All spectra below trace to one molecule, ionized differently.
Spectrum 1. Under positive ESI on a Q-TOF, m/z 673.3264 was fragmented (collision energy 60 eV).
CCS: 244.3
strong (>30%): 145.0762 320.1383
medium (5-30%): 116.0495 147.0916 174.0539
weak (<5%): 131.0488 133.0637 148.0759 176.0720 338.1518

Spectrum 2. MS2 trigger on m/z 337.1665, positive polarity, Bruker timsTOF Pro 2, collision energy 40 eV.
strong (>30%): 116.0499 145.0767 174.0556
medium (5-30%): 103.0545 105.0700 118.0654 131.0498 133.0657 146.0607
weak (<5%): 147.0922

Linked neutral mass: 336.1596 from 673.3264 as [2M+H]+, 336.1592 from 337.1665 as [M+H]+
FORMULA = C19H20N4O2
FRAGMENTS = from the [2M+H]+ precursor, 320.1383 C19H18N3O2+; 174.0539 C10H8NO2+; 147.0916 C9H11N2+; 145.0762 C9H9N2+; 116.0495 C8H6N+
SMILES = c1c(CCNC(=O)N(C)Cc2cccc(C#N)c2)cccc1C(N)=O
